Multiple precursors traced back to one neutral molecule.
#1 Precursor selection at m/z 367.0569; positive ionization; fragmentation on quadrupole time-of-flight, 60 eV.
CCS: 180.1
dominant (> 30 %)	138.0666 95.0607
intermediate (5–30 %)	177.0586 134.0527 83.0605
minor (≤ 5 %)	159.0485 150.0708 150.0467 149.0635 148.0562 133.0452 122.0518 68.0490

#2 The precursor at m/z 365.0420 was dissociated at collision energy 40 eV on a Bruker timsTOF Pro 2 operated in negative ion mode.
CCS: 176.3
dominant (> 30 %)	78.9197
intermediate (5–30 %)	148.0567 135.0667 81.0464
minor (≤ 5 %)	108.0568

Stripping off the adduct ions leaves 366.0496 from 367.0569 as [M+H]+; 366.0493 from 365.0420 as [M-H]-.
1. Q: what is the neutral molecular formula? C15H16BrFN4O
2. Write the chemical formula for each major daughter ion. from the [M+H]+ precursor, 148.0562 C9H7FN+; 138.0666 C6H8N3O+; 134.0527 C9H7F+; 95.0607 C5H7N2+; 83.0605 C4H7N2+
3. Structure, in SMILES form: Cn1nccc1CNC(=O)N1CCc2c(Br)ccc(F)c2C1
